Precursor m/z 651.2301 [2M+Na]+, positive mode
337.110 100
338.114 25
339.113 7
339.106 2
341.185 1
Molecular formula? C16H18N4OS. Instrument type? Bruker timsTOF Pro 2. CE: 20/40/60 eV combined. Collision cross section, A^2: 239.0.
